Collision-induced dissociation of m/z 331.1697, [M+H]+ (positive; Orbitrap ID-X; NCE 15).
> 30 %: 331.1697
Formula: C16H22N6S
Smiles: c1cnc(C)nc1N1CCN(c2cc(CC)nc(SC)n2)CC1
